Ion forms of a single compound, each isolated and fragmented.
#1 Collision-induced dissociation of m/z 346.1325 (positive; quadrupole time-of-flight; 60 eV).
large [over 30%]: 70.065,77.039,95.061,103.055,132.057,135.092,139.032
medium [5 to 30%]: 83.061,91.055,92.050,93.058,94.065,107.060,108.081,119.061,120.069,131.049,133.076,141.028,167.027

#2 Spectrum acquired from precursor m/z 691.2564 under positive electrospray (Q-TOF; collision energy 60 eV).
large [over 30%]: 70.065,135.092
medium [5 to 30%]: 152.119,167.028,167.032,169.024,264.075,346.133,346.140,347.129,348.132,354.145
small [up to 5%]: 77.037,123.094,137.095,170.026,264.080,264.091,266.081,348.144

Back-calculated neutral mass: 345.1252 from 346.1325 as [M+H]+, 345.1246 from 691.2564 as [2M+H]+.
Identify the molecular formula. C18H20ClN3O2
Peak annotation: from the [2M+H]+ precursor, 264.080 C14H15ClNO2+, 152.119 C8H14N3+, 135.092 C8H11N2+, 77.037 C6H5+, 70.065 C4H8N+
Structure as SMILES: n1cc(C2CCCN2C(=O)C2COc3ccc(Cl)cc3C2)cn1C
